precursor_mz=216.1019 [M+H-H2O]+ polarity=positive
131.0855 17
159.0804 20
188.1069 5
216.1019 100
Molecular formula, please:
C13H15NO3
Can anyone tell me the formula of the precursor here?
C13H14NO2+
Which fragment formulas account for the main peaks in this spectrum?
188.1069 C12H14NO+; 159.0804 C11H11O+; 131.0855 C10H11+
Compute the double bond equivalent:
7
Present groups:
carboxylic acid, lactam, benzene ring
Give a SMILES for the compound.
CN1CCC(Cc2ccccc2)(C(=O)O)C1=O
Instrument:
Orbitrap ID-X
Energy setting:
NCE 20%
